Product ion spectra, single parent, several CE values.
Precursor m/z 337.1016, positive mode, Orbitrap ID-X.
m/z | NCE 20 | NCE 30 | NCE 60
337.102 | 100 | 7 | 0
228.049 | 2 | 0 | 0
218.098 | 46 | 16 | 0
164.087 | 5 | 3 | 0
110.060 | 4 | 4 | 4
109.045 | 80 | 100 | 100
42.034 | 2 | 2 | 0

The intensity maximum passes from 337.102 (C16H18FN2O3S+) at low energy to 109.045 (C7H6F+) at high energy.
Adduct	[M+H]+
Fragments	109.045 C7H6F+
Formula	C16H17FN2O3S
Name	4-({1-[(4-fluorophenyl)methanesulfonyl]azetidin-3-yl}oxy)-2-methylpyridine
Smiles	c1cc(F)ccc1CS(=O)(=O)N1CC(Oc2ccnc(C)c2)C1
